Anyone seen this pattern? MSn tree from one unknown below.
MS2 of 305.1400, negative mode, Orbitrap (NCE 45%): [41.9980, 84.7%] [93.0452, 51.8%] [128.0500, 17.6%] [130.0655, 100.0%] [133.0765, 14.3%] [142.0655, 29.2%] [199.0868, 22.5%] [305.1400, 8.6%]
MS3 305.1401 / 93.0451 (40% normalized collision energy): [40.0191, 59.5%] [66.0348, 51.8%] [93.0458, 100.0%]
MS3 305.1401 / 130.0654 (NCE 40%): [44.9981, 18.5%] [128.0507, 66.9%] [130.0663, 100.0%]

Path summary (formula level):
C18H17N4O-, minus C13H12N2O gives C5H5N2-
C18H17N4O-, minus C9H9N3O gives C9H8N-
{"adduct": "[M-H]-", "formula": "C18H18N4O", "smiles": "O=C(Cc1c[nH]c2ccccc12)NC1CN(c2ccccn2)C1", "name": "2-(1H-indol-3-yl)-N-[1-(pyridin-2-yl)azetidin-3-yl]acetamide"}
